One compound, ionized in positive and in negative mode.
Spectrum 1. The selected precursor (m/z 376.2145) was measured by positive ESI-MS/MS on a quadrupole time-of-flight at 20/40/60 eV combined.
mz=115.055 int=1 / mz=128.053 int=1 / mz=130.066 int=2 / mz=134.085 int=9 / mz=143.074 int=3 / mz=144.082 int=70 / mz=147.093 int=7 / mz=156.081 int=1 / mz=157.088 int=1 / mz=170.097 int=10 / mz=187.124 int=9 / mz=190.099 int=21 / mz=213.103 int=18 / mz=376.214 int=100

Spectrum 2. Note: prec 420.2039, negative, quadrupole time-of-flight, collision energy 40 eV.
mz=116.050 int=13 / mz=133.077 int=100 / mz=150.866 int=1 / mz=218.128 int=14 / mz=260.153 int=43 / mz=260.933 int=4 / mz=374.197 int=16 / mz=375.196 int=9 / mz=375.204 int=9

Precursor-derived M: 375.2072 from 376.2145 as [M+H]+, 375.2057 from 420.2039 as [M+HCOO]-.
Formula: C22H25N5O
Fragments: from the [M+H]+ precursor, 213.103 C13H13N2O+; 190.099 C10H12N3O+; 187.124 C12H15N2+; 170.097 C12H12N+; 144.082 C10H10N+
Smiles: O=C(NCCc1cnc(C2CC2)nc1)N1CCCn2c(cc3ccccc32)C1
